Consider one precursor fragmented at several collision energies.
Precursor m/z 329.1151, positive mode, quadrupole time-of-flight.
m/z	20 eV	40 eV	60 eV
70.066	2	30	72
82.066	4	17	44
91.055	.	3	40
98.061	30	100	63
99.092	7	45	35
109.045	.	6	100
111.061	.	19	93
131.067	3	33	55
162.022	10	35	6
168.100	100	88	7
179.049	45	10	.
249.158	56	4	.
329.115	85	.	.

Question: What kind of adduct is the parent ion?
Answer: [M+H]+
Question: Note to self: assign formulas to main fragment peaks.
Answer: 249.158 C12H20F3N2+, 179.049 C5H11N2O3S+, 168.100 C7H13F3N+, 162.022 C5H8NO3S+, 131.067 C7H9F2+, 111.061 C7H8F+, 98.061 C5H8NO+, 82.066 C5H8N+
Question: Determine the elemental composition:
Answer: C12H19F3N2O3S
Question: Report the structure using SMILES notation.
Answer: CN1CCC(C(=O)NC2(C(F)(F)F)CCCCC2)S1(=O)=O
Question: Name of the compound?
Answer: 2-methyl-1,1-dioxo-N-[1-(trifluoromethyl)cyclohexyl]-1lambda6,2-thiazolidine-5-carboxamide
